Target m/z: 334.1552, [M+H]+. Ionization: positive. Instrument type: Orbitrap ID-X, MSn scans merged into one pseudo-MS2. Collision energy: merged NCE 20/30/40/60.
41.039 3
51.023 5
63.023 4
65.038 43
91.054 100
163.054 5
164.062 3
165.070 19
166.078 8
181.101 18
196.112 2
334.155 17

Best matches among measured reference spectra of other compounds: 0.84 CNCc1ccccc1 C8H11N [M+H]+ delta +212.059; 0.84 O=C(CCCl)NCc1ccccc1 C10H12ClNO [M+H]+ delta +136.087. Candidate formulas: C20H19N3O2 (+0.6 ppm), C13H19N9S (-1.5 ppm), C12H23N5O4S (+2.5 ppm), C17H20FN3O3 (-2.8 ppm), C19H24ClNO2 (-4.9 ppm); 24 CHNOPSFCl formulas within 5 ppm. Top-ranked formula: C20H19N3O2. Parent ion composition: C20H20N3O2+. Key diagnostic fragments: 91.054 = benzyl/tropylium. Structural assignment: Cn1nc(C(=O)N(Cc2ccccc2)Cc2ccccc2)ccc1=O.
